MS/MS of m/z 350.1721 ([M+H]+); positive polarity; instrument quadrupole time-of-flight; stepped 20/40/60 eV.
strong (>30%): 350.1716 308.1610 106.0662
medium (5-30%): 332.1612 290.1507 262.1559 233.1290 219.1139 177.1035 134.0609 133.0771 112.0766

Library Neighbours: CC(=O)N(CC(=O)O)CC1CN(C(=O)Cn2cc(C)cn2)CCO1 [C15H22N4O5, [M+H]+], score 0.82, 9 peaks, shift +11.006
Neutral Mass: 349.1638
Formula: C17H23N3O5
Precursor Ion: C17H24N3O5+
Fragments: 308.1610 C15H22N3O4+; 262.1559 C14H20N3O2+; 219.1139 C12H15N2O2+; 177.1035 C10H13N2O+; 106.0662 C7H8N+
Smiles: CCc1ccnc(C(=O)N2CCOC(CN(CC(=O)O)C(C)=O)C2)c1
